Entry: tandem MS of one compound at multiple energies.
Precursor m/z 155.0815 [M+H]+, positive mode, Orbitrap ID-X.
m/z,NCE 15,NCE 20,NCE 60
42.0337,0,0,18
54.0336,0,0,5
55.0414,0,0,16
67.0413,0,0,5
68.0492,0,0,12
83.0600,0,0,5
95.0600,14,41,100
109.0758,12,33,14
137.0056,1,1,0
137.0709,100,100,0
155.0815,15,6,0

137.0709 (C7H9N2O+) dominates at low energy and 95.0600 (C5H7N2+) at high energy.
fragments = 137.0709 C7H9N2O+, 109.0758 C6H9N2+, 95.0600 C5H7N2+
formula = C7H10N2O2
smiles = Cn1ccc(CCC(=O)O)n1
